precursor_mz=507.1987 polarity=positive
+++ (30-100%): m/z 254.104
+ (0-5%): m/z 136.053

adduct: [2M+H]+
formula: C13H11N5O
groups: amide; pyridine
smiles: Cc1cncc(C(=O)Nc2ccc3nncn3c2)c1
instrument: Bruker timsTOF Pro 2
collision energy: 40 eV
ccs: 247.4
